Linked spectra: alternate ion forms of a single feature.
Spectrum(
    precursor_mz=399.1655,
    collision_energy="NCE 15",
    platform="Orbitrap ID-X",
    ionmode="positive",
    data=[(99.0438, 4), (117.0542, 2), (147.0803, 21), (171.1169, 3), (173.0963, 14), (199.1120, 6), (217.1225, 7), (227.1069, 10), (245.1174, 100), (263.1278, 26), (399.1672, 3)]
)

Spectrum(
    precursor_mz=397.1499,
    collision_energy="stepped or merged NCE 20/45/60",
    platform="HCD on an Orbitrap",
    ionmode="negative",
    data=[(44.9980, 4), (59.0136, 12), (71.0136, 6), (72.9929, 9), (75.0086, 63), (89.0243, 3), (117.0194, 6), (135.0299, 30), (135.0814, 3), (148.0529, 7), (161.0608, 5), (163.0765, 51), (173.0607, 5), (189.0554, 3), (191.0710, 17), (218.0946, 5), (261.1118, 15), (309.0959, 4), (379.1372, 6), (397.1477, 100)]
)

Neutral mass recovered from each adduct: 398.1582 from 399.1655 as [M+H]+, 398.1572 from 397.1499 as [M-H]-.
Q: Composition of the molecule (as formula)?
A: C19H26O9
Q: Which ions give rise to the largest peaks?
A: from the [M+H]+ precursor, 263.1278 C15H19O4+, 245.1174 C15H17O3+, 227.1069 C15H15O2+, 173.0963 C12H13O+, 147.0803 C10H11O+
Q: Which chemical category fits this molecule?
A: Prenol lipids / Sesquiterpenoids
Q: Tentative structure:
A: C=C(COC(=O)C(O)C(O)CO)C12OC1C1(C)C(=CC2=O)C(O)C(O)CC1C
